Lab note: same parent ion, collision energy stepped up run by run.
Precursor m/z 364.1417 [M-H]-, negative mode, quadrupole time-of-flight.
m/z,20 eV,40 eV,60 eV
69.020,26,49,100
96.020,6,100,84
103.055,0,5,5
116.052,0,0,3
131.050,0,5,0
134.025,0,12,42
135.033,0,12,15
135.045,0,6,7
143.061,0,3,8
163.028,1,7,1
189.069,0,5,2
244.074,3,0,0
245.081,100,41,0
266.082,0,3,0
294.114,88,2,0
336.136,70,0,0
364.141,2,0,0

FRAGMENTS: 294.114 C18H16NO3-, 135.033 C5H3N4O-, 134.025 C7H4NO2-, 96.020 C3H2N3O-, 69.020 CHN4-
FORMULA: C19H19N5O3
NAME: N-[(2,3-dihydro-1,4-benzodioxin-6-yl)methyl]-3-phenyl-2-(1H-1,2,3,4-tetrazol-1-yl)propanamide
SMILES: O=C(NCc1ccc2c(c1)OCCO2)C(Cc1ccccc1)n1cnnn1
